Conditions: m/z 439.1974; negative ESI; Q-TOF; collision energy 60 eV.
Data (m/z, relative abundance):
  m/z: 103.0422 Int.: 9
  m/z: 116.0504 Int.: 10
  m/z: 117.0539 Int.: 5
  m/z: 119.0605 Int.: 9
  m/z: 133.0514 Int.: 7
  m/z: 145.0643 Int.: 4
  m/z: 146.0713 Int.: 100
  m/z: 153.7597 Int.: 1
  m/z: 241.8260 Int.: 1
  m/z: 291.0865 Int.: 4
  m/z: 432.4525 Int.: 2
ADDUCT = [M+HCOO]-
NEUTRAL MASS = 394.2005
PRECURSOR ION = C23H27N4O5-
FRAGMENTS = 291.0865 C16H11N4O2-; 146.0713 C8H8N3-; 145.0643 C10H9O-
FORMULA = C22H26N4O3
RDBE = 12
GROUPS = amide; benzene ring; pyrazole; pyrimidine
SMILES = Cc1cc2ncc(C(=O)NC(c3ccc4c(c3)OCCCO4)C(C)C)c(C)n2n1
